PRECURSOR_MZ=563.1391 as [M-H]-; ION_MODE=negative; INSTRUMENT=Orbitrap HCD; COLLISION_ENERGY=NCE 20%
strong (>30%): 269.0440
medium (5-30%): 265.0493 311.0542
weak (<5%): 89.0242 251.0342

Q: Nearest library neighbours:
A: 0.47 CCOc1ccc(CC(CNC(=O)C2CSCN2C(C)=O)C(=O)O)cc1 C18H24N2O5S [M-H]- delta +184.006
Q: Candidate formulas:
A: C27H27ClF2N2O7 (-2.0 ppm), C26H28O14 (-2.7 ppm), C28H31ClFO7P (-2.9 ppm), C19H28ClF3N4O10 (+3.1 ppm), C14H33ClF3N8O4PS2 (+3.4 ppm); 382 CHNOPSFCl formulas within 5 ppm
Q: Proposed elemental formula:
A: C26H28O14
Q: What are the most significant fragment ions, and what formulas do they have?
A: 311.0542 C17H11O6-, 269.0440 C15H9O5-, 265.0493 C16H9O4-
Q: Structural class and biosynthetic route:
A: Polyketides / Polycyclic aromatic polyketides / Anthraquinones and anthrones
Q: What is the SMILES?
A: O=C1c2ccccc2C(=O)c2c1cc(OC1OC(COC3OCC(O)C(O)C3O)C(O)C(O)C1O)c(CO)c2O
Q: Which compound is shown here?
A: Lucidin-3-O-primveroside
